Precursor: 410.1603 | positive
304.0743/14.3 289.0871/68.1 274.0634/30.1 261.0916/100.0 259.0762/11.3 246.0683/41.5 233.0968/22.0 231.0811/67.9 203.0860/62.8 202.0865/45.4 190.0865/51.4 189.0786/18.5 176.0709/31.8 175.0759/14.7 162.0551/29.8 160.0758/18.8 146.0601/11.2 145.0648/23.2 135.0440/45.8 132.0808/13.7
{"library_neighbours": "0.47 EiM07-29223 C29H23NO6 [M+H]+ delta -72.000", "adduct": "[M+H]+", "formula": "C23H23NO6", "fragments": "289.0871 C19H13O3+; 261.0916 C18H13O2+; 190.0865 C11H12NO2+", "class": "Alkaloids and derivatives > Benzophenanthridine alkaloids > Hexahydrobenzophenanthridine alkaloids", "np_class": "Alkaloids; Tyrosine alkaloids", "groups": "ester, tertiary amine, benzene ring", "smiles": "CC(=O)OC1Cc2cc3c(cc2C2N(C)Cc4c(ccc5c4OCO5)C12C)OCO3", "name": "Acetylcorynoline", "instrument": "Orbitrap ID-X", "collision_energy": "NCE 60"}
